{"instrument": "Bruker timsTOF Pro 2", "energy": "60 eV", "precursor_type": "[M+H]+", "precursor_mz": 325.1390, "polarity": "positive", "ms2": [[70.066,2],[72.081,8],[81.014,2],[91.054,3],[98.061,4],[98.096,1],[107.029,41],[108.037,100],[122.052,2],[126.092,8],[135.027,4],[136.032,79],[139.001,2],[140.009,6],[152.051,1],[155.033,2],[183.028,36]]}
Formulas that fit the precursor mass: C16H21FN2O2S (+2.9 ppm), C11H16N8O4 (+7.0 ppm), C18H22ClFO2 (+7.7 ppm); 51 CHNOPSFCl formulas within 10 ppm. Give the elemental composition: C16H21FN2O2S. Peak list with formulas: 183.028 C9H8FOS+, 140.009 C7H5FS+, 136.032 C8H5FO+, 126.092 C7H12NO+, 108.037 C7H5F+, 107.029 C7H4F+, 98.061 C5H8NO+, 72.081 C4H10N+. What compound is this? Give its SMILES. C1CCCN1C(=O)CCNC(=O)c1ccc(F)c(CSC)c1.
